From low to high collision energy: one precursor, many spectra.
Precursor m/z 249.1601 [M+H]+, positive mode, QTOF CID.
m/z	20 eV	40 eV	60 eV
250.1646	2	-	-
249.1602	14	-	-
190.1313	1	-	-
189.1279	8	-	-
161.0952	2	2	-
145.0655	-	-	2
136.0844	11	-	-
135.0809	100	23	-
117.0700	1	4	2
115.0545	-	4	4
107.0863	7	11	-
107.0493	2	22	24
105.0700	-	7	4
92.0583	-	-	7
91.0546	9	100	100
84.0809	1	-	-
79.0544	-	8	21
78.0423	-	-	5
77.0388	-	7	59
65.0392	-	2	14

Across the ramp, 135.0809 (C9H11O+) is the base peak at the low end and 91.0546 (C7H7+) at the high end.
{"fragments": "135.0809 C9H11O+, 107.0863 C8H11+, 107.0493 C7H7O+, 91.0546 C7H7+, 79.0544 C6H7+, 77.0388 C6H5+, 65.0392 C5H5+", "formula": "C14H20N2O2", "smiles": "C=C(C)CNC(=O)NCc1ccccc1OCC"}
